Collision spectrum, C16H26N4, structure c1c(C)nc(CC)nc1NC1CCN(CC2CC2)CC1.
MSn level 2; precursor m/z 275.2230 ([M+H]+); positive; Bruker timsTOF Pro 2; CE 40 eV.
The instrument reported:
67.0537 22 = C5H7+
84.0822 31 = C5H10N+
110.0979 3 = C7H12N+
121.0768 43 = C7H9N2+
122.0970 2 = C8H12N+
123.0927 2 = C7H11N2+
136.1139 6 = C9H14N+
138.1294 100 = C9H16N+
275.2215 3
CCS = 166.3
